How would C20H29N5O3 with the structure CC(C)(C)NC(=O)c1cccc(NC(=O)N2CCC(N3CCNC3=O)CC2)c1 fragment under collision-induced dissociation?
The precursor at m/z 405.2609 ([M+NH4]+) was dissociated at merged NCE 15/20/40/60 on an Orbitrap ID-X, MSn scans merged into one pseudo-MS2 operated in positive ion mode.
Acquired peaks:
42.034	4
55.054	4
67.054	5
70.029	4
80.049	6
82.065	5
84.081	6
87.055	40
125.071	49
146.024	5
153.102	7
168.077	20
170.129	5
196.108	100
332.172	14
388.234	30
